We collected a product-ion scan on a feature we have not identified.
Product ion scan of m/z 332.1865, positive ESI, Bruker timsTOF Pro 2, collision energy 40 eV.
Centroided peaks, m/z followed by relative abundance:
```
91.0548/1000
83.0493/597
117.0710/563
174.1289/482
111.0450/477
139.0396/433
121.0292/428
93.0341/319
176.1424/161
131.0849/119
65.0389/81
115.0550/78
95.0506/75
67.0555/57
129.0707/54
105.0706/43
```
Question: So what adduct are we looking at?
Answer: [M+H]+
Question: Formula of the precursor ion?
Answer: C19H26NO4+
Question: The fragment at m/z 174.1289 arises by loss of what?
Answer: C7H10O4
Question: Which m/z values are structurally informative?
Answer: 91.0548 = benzyl/tropylium
Question: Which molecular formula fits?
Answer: C19H25NO4
Question: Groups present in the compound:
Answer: amide; alcohol; benzene ring
Question: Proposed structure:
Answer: O=C(C1=CC(O)C(O)C(O)C1)N1CCCCCC1c1ccccc1
